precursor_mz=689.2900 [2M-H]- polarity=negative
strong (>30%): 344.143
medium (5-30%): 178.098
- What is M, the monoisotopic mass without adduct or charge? 345.1489
- What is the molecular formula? C18H20FN3O3
- Looking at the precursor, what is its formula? C36H39F2N6O6-
- Can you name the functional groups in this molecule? carboxylic acid, amide, benzene ring, pyrazole, aryl fluoride
- Identify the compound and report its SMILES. O=C(NCC(C(=O)O)c1ccc(F)cc1)c1ccnn1C1CCCC1
- Title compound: 3-[(1-cyclopentyl-1H-pyrazol-5-yl)formamido]-2-(4-fluorophenyl)propanoic acid
- Instrument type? Bruker timsTOF Pro 2
- Which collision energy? 20 eV
- CCS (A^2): 263.6
